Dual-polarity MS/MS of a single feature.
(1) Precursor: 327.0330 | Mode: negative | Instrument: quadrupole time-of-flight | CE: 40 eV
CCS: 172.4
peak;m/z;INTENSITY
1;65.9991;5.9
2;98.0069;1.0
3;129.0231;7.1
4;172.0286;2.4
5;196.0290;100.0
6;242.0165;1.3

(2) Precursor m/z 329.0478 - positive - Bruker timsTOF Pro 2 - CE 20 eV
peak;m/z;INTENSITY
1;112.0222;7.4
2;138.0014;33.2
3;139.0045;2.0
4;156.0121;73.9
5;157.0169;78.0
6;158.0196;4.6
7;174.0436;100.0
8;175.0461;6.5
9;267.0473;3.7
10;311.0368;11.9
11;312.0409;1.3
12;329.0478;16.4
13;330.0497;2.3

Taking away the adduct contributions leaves 328.0403 from 327.0330 as [M-H]-, 328.0405 from 329.0478 as [M+H]+.
Formula	C12H13ClN4O3S
Fragments	from the [M-H]- precursor, 129.0231 C5H6ClN2-
Smiles	c1(C(=O)NCCc2nc(C(=O)O)cs2)nn(C)c(C)c1Cl
Name	2-{2-[(4-chloro-1,5-dimethyl-1H-pyrazol-3-yl)formamido]ethyl}-1,3-thiazole-4-carboxylic acid
